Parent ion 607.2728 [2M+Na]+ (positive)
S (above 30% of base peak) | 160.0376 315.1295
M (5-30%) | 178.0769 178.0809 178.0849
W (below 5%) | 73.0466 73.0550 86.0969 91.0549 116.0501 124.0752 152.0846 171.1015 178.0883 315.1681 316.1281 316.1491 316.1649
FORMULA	C15H20N2O4
FRAGMENTS	178.0849 C8H13NNaO2+; 160.0376 C7H7NNaO2+
GROUPS	carboxylic acid, amide, pyridine
SMILES	Cc1cccc(C(=O)N(CCC(=O)O)C2CCOCC2)n1
INSTRUMENT	Bruker timsTOF Pro 2
COLLISION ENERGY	60 eV
CCS	237.4
